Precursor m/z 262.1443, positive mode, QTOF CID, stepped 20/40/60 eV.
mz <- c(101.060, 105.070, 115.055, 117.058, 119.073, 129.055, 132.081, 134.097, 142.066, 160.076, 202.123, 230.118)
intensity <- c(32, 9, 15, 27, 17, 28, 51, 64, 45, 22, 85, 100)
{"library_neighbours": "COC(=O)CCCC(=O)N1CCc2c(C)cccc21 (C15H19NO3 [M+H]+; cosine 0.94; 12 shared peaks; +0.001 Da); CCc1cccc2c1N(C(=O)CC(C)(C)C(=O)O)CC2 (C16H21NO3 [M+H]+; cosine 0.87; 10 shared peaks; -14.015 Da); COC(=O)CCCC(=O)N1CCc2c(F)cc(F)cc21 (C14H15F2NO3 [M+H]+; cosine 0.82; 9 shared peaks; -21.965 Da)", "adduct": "[M+H]+", "candidate_formulas": "C15H19NO3 (+2.0 ppm), C12H20FNO4 (-2.3 ppm), C9H20N5O2P (+6.0 ppm), C10H19F4NO2 (+7.0 ppm), C8H16FN7O2 (+7.9 ppm); 9 CHNOPSFCl formulas within 10 ppm", "formula": "C15H19NO3", "precursor_ion": "C15H20NO3+", "smiles": "COC(=O)CCCC(=O)N1CCc2cc(C)ccc21"}
